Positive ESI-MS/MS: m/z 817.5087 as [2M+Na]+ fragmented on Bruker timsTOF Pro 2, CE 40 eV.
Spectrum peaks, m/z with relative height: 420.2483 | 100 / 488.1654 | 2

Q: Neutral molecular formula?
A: C21H31N7O
